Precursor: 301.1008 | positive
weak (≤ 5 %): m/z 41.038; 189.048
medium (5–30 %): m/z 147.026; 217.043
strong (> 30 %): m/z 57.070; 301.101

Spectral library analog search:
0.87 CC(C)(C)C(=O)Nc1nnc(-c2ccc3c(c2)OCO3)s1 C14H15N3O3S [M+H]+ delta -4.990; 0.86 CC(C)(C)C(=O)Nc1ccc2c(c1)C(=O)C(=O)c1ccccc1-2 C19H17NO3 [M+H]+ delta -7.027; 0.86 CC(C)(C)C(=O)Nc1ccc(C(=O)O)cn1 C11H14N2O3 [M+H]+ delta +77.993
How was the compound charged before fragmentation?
[M+H]+
Neutral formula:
C16H16N2O2S
Any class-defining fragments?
57.070 = butyl cation
Tentative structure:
CC(C)(C)C(=O)Nc1nc(-c2cc3ccccc3o2)cs1
MS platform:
Orbitrap ID-X
Which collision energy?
stepped or merged NCE 20/30/60
